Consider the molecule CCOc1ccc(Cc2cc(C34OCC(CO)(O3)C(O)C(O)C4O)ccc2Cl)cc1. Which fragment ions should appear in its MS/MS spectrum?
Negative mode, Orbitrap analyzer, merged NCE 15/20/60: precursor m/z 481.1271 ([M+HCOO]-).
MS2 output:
strong (>30%): 44.9978 435.1197 [C22H24ClO7-] 303.0780 [C17H16ClO3-]
medium (5-30%): 481.1250 181.0651 [C13H9O-]
weak (<5%): 55.0185 [C3H3O-] 236.0469 245.0728 [C15H14ClO-]
